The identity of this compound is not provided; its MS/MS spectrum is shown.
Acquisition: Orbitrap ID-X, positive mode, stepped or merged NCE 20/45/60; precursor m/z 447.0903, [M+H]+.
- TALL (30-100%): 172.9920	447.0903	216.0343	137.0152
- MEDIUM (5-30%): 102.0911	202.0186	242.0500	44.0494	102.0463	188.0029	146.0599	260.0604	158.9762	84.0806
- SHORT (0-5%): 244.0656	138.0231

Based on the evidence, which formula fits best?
C19H24Cl2N2O4S
Substructure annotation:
alcohol, tertiary amine, aniline nitrogen, sulfonamide, benzene ring, aryl chloride
Which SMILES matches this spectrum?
CN(CCc1ccc(Cl)c(Cl)c1)CC(O)COc1ccc(NS(C)(=O)=O)cc1
